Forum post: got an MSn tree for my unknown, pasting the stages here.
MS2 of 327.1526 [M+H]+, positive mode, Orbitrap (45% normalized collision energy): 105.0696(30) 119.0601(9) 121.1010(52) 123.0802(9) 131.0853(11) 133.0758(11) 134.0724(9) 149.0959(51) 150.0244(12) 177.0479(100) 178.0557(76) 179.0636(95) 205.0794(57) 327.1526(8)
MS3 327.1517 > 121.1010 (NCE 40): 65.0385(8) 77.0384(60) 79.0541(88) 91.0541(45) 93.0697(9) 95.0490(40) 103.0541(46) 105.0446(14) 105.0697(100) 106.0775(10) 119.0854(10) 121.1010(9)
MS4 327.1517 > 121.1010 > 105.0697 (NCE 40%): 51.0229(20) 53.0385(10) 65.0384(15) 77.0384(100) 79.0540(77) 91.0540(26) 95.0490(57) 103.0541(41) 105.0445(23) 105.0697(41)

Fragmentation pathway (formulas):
C19H23N2OS+ -(C10H10N2OS)-> C9H13+ -(CH4)-> C8H9+
- Top-ranked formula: C19H22N2OS
- Which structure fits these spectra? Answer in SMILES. CCn1c(SCCOc2ccc(C)c(C)c2)nc2ccccc21
